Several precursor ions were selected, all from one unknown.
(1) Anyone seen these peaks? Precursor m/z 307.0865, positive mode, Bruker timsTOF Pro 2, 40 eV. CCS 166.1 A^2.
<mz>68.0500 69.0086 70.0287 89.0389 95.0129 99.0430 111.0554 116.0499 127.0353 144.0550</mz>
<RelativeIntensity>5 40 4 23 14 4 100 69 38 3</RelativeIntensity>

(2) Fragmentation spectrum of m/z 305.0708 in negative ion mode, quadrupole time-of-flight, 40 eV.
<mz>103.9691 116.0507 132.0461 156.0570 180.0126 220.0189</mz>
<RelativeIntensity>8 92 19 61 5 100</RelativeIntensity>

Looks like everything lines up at 306.0792 from 307.0865 as [M+H]+, 306.0781 from 305.0708 as [M-H]- neutral.
FORMULA	C13H14N4O3S
FRAGMENTS	from the [M-H]- precursor, 220.0189 C9H6N3O2S-, 180.0126 C8H6NO2S-, 116.0507 C8H6N-
SMILES	CCCc1nnc(NS(=O)(=O)c2cccc(C)c2C#N)o1
NAME	2-cyano-3-methyl-N-(5-propyl-1,3,4-oxadiazol-2-yl)benzene-1-sulfonamide
